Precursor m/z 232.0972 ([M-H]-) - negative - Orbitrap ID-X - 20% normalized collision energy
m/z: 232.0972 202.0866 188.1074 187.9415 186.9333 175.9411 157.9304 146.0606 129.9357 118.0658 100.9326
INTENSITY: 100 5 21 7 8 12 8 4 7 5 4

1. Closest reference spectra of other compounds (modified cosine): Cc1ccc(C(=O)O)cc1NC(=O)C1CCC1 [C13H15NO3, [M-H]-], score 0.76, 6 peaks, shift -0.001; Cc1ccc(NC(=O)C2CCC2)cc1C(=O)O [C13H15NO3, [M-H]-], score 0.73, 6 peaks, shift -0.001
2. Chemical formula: C13H15NO3
3. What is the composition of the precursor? C13H14NO3-
4. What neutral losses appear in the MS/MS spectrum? CH2O (formaldehyde) to 202.0866; CO2 (carbon dioxide) to 188.1074
5. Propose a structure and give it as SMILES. CC(c1ccccc1)N1CC(C(=O)O)CC1=O
